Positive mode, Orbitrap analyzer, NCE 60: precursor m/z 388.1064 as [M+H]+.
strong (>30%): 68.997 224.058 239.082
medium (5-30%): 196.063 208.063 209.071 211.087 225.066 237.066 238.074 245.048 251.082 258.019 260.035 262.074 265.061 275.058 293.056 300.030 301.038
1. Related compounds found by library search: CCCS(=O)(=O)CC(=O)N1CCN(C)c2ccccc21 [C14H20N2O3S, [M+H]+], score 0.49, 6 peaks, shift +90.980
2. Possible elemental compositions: C19H24Cl2FNS (+0.2 ppm), C19H18ClN3O4 (+1.4 ppm), C14H23F2NO5S2 (+1.4 ppm), C13H22FNO9S (-2.1 ppm), C10H22F4N3O4PS (-3.5 ppm); 71 CHNOPSFCl formulas within 5 ppm
3. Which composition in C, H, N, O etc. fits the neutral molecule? C19H18ClN3O4
4. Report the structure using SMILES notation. CCNC(=O)c1[nH]nc(-c2cc(Cl)c(O)cc2O)c1-c1ccc(OC)cc1
